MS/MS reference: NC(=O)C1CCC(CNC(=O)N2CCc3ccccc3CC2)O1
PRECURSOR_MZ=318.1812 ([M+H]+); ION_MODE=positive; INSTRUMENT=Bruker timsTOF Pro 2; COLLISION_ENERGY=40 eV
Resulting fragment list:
major, above 30% of base peak	131.086 / 148.112
moderate, 5-30%	91.055 / 98.060 / 119.086 / 126.055 / 129.070 / 174.092
CCS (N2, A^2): 173.9
